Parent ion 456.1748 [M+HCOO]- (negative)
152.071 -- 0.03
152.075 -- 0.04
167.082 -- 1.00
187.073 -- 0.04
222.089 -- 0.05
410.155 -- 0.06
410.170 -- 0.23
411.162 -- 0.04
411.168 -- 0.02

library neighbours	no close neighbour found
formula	C20H24F3N3O3
smiles	CC(C)(CNC(=O)Nc1cc(C2CCOCC2)on1)c1ccc(C(F)(F)F)cc1
instrument	Bruker timsTOF Pro 2
collision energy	40 eV
ccs	288.0
